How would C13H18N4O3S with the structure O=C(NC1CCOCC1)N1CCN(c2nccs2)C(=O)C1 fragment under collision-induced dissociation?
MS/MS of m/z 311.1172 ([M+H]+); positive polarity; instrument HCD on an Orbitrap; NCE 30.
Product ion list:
56.0494 / 0.037
101.0167 / 0.077
127.0323 / 0.066
156.0588 / 1.000
182.0383 / 0.733
184.0539 / 0.531
210.0332 / 0.057
311.1173 / 0.056
